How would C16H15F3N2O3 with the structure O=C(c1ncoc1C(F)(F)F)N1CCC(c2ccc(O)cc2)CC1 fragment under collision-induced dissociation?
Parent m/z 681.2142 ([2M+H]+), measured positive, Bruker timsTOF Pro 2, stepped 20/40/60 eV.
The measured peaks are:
strong (>30%): 341.1108 [C16H16F3N2O3+]
weak (<5%): 109.0777
